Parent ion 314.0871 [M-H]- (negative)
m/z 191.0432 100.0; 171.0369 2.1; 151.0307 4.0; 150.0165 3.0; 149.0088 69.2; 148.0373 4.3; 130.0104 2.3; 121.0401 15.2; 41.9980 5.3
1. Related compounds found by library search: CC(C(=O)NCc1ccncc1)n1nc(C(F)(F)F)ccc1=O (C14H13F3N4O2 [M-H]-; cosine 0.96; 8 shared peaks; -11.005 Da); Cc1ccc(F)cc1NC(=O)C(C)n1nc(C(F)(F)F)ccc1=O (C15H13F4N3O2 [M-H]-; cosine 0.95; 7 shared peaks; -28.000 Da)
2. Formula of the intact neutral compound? C12H12F3N5O2
3. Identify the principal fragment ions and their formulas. 121.0401 C6H5N2O-, 41.9980 CNO-
4. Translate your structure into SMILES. CC(C(=O)Nc1cnn(C)c1)n1nc(C(F)(F)F)ccc1=O
5. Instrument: Orbitrap ID-X
6. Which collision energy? 20% (normalized)
